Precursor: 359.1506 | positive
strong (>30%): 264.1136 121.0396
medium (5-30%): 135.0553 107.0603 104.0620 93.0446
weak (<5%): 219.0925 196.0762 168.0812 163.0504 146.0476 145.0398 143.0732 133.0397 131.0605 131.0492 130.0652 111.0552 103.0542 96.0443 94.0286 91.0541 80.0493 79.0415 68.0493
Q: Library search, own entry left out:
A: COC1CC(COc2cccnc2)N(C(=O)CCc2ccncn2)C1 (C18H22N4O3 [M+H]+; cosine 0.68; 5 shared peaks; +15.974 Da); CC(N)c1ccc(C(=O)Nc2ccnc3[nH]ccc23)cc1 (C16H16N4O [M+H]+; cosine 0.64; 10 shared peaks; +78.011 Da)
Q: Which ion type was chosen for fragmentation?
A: [M+H]+
Q: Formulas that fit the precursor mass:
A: C21H18N4O2 (+1.0 ppm), C13H19F5N4O2 (+1.4 ppm), C12H27ClN4O4S (-2.3 ppm), C16H19ClN8 (+3.4 ppm), C16H18F4N4O (+4.6 ppm); 42 CHNOPSFCl formulas within 5 ppm
Q: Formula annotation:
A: C21H18N4O2
Q: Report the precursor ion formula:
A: C21H19N4O2+
Q: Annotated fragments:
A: 264.1136 C16H14N3O+; 130.0652 C9H8N+; 104.0620 C8H8+; 93.0446 C5H5N2+; 80.0493 C5H6N+
Q: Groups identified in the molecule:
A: benzene ring, pyridine
Q: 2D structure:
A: Nc1ncccc1-c1cc(Cc2ccc(COc3ccccn3)cc2)no1
Q: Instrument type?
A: Orbitrap ID-X
Q: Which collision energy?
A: merged NCE 15/20/60
